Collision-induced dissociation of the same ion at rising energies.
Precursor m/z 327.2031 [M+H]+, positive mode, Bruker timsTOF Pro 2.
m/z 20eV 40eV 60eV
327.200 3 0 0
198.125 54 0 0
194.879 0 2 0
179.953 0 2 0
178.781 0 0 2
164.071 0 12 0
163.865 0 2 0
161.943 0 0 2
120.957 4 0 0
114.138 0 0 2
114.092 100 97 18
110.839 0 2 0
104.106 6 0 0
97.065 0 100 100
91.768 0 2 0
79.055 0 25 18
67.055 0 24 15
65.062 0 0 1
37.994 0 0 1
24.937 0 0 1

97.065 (C6H9O+) becomes the base peak at high energy, while 114.092 (C6H12NO+) holds that role at low energy.
What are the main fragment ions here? 198.125 C9H16N3O2+; 164.071 C9H10NO2+; 114.092 C6H12NO+; 97.065 C6H9O+; 79.055 C6H7+; 67.055 C5H7+
Which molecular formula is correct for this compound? C15H26N4O4
Can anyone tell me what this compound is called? 3-(1-methoxybutan-2-yl)-1-[(3-methyl-1,2,4-oxadiazol-5-yl)(oxan-4-yl)methyl]urea
What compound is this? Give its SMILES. CCC(COC)NC(=O)NC(c1nc(C)no1)C1CCOCC1
